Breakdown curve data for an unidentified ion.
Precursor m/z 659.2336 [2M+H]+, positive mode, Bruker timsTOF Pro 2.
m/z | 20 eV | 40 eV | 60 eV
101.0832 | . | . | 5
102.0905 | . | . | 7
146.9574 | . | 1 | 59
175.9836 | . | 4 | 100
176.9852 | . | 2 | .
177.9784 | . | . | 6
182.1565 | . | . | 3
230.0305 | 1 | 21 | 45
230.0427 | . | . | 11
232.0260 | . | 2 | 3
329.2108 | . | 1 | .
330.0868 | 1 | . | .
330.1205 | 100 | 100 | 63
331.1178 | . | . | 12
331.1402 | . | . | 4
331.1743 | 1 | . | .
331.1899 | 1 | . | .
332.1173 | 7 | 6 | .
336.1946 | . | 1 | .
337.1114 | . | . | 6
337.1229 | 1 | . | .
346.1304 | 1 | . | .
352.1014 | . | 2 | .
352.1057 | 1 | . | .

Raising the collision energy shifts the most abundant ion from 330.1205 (C15H24NO3S2+) to 175.9836 (C5H6NO2S2+).
- Base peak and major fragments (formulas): 330.1205 C15H24NO3S2+, 230.0305 C9H12NO2S2+, 175.9836 C5H6NO2S2+, 146.9574 C4H3O2S2+
- Composition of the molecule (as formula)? C15H23NO3S2
- Compound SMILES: O=S(=O)(c1ccsc1)N1CCC(OCC2CCCC2)CC1
